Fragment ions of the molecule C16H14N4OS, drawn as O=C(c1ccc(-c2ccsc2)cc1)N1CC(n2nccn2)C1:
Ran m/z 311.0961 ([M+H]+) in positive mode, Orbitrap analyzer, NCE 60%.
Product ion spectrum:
187.021/100 177.037/10 159.026/57 117.070/2 115.054/85
